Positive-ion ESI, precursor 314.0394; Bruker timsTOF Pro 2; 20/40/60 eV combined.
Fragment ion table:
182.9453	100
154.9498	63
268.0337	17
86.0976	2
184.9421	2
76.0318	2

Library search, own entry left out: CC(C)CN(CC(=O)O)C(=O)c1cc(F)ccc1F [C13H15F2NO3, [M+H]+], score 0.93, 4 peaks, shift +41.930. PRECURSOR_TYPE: [M+H]+. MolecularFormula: C13H16BrNO3. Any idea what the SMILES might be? CC(C)CC(NC(=O)c1cccc(Br)c1)C(=O)O. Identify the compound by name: (2R)-2-[(3-bromophenyl)formamido]-4-methylpentanoic acid.
